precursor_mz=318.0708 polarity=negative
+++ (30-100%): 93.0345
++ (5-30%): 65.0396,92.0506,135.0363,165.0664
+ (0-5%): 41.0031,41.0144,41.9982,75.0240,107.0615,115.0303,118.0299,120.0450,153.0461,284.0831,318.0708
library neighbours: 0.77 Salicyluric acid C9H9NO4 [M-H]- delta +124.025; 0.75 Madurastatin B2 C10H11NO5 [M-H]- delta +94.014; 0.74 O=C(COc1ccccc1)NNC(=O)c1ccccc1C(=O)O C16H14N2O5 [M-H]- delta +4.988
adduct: [M-H]-
formula: C15H14FN3O2S
precursor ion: C15H13FN3O2S-
fragments: 165.0664 C8H9N2O2-, 120.0450 C7H6NO-, 93.0345 C6H5O-, 92.0506 C6H6N-, 65.0396 C5H5-, 41.9982 CNO-, 41.0144 CHN2-
rdbe: 10
smiles: N(C(=S)NNC(=O)COc1ccccc1)c1ccc(F)cc1
name: N-(4-fluorophenyl)-2-(phenoxyacetyl)hydrazinecarbothioamide
instrument: Orbitrap ID-X, MSn scans merged into one pseudo-MS2
collision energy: NCE 20/30/40/60 merged
